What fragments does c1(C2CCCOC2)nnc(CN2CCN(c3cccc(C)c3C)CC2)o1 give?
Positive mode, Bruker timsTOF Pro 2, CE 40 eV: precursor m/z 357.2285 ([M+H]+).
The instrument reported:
70.0662 : 0.06 C4H8N+ / 132.0812 : 0.06 C9H10N+ / 144.0819 : 0.03 C10H10N+ / 145.0896 : 0.06 C10H11N+ / 160.1126 : 0.63 C11H14N+ / 188.1316 : 0.35 C12H16N2+ / 203.1551 : 1.00 C13H19N2+
CCS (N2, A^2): 189.8
